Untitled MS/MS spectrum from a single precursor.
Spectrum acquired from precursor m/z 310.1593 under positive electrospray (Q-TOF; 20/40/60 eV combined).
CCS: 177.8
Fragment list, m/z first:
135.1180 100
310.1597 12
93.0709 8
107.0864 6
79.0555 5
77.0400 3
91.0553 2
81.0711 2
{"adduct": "[M+H]+", "formula": "C15H23N3O2S", "smiles": "Cc1nc(S(=O)(=O)NC23CC4CC(CC(C4)C2)C3)cn1C", "name": "N-(adamantan-1-yl)-1,2-dimethyl-1H-imidazole-4-sulfonamide"}
